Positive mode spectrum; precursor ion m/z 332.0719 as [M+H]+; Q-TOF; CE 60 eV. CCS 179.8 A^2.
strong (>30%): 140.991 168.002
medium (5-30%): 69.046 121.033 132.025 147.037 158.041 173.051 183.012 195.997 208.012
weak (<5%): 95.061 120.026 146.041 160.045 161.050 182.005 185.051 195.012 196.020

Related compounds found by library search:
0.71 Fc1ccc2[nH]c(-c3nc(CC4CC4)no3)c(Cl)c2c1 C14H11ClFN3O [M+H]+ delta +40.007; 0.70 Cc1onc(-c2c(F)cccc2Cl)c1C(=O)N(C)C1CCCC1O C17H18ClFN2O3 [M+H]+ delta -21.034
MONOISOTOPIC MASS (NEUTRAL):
331.0636
Empirical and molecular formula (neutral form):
C15H11ClFN5O
Report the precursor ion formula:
C15H12ClFN5O+
Interpreted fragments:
168.002 C8H4ClFN+; 132.025 C8H3FN+; 69.046 C3H5N2+
Output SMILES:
CC(c1noc(-c2[nH]c3ccc(F)cc3c2Cl)n1)n1ccnc1
Name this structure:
3-chloro-5-fluoro-2-{3-[1-(1H-imidazol-1-yl)ethyl]-1,2,4-oxadiazol-5-yl}-1H-indole
